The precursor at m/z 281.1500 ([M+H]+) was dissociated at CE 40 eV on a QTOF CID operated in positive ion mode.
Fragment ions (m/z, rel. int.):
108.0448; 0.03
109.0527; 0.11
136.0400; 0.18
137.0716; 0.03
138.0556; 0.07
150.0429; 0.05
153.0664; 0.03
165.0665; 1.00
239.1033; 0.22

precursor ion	C14H21N2O4+
fragments	239.1033 C11H15N2O4+, 165.0665 C8H9N2O2+, 153.0664 C7H9N2O2+, 150.0429 C7H6N2O2+, 138.0556 C7H8NO2+, 136.0400 C7H6NO2+, 109.0527 C6H7NO+, 108.0448 C6H6NO+
neutral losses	C3H6 (propene) to 239.1033
formula	C14H20N2O4
rdbe	6
smiles	CC(C)OC(=O)C(C)CNC(=O)c1ccc(=O)n(C)c1
name	propan-2-yl 2-methyl-3-[(1-methyl-6-oxo-1,6-dihydropyridin-3-yl)formamido]propanoate
